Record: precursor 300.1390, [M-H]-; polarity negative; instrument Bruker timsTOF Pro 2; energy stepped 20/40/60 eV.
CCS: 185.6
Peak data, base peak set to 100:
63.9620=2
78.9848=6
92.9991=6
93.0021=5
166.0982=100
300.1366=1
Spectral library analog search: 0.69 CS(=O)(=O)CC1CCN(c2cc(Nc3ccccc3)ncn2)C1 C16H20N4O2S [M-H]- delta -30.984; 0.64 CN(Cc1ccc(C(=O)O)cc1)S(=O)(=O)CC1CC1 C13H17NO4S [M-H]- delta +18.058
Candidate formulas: C13H23N3O3S (+0.9 ppm), C8H24ClN7OS (+3.7 ppm), C14H16FN7 (+3.8 ppm), C10H25Cl2N5O (+8.8 ppm); 30 CHNOPSFCl formulas within 10 ppm
Formula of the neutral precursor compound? C13H23N3O3S
Tentative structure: CCS(=O)(=O)CC(C)NC(=O)c1cc(CC(C)C)n[nH]1
